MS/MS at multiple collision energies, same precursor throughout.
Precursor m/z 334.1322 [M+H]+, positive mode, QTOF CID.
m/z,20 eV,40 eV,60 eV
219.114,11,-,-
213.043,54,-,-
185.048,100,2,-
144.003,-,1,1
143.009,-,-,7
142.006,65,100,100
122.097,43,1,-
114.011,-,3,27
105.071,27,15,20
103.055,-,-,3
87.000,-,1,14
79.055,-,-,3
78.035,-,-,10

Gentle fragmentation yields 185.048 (C8H10ClN2O+) as the main ion, while stronger fragmentation makes 142.006 (C6H5ClNO+) the main ion.
Q: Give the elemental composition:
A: C17H20ClN3O2
Q: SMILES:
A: CC(NC(=O)c1cc(Cl)cn1C)C(=O)NCCc1ccccc1
